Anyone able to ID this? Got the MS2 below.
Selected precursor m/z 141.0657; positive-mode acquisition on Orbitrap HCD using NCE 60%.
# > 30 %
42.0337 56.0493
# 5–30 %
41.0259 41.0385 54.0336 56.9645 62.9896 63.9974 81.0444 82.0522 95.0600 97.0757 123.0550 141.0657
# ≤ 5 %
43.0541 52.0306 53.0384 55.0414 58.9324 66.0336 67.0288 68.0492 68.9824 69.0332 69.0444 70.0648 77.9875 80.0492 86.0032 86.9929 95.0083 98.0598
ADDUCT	[M+H]+
NEUTRAL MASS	140.0586
PRECURSOR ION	C6H9N2O2+
FRAGMENTS	123.0550 C6H7N2O+, 97.0757 C5H9N2+, 95.0600 C5H7N2+, 82.0522 C4H6N2+, 81.0444 C4H5N2+
NEUTRAL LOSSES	H2O (water) to 123.0550, CO2 (carbon dioxide) to 97.0757, CH2O2 (formic acid (or H2O + CO)) to 95.0600
FORMULA	C6H8N2O2
RDBE	4
GROUPS	carboxylic acid; pyrazole
SMILES	Cc1c(C(=O)O)cnn1C
